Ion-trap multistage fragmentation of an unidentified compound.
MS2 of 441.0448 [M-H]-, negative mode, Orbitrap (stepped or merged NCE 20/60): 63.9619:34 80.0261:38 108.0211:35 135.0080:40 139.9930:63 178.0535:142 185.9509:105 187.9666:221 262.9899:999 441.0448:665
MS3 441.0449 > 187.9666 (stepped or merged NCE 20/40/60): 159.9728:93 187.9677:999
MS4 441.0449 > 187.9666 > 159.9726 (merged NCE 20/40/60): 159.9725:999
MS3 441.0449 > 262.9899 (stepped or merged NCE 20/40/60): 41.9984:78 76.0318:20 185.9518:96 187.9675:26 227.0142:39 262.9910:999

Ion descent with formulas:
C19H19Cl2N2O4S- -(C12H15NO3S)-> C7H4Cl2NO- -(CO)-> C6H4Cl2N-
Q: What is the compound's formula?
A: C19H20Cl2N2O4S
Q: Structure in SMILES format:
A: CC1CN(S(=O)(=O)c2ccc(C(=O)Nc3cc(Cl)cc(Cl)c3)cc2)CC(C)O1
